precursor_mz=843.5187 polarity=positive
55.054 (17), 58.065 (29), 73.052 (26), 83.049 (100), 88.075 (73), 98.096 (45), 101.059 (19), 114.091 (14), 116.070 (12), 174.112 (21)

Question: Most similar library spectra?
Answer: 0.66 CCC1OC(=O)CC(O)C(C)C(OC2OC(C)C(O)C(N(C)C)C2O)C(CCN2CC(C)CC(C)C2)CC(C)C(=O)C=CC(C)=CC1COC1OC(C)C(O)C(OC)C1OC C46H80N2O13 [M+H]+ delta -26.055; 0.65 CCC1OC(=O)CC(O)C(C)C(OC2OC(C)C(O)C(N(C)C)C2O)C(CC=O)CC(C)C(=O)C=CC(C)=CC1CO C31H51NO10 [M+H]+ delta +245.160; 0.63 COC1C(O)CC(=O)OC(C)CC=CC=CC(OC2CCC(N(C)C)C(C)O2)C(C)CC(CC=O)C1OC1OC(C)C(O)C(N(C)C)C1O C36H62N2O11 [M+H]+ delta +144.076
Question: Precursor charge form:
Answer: [M+H]+
Question: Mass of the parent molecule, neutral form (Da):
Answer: 842.5140
Question: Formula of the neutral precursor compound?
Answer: C43H74N2O14
Question: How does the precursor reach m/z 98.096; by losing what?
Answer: C37H63NO14
Question: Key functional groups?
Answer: lactone; aldehyde; alcohol; methoxy; tertiary amine; glycoside
Question: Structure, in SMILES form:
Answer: O(C1CCC(N(C)C)C(C)O1)C1C=CC=CCC(C)OC(=O)CC(O)C(OC)C(OC2OC(C)C(OC3CC(C)(O)C(O)C(C)O3)C(N(C)C)C2O)C(CC=O)CC1C
Question: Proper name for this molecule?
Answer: Spiramycin
Question: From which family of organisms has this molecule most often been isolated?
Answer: Streptomycetaceae
Question: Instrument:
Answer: Orbitrap ID-X
Question: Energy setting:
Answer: NCE 60
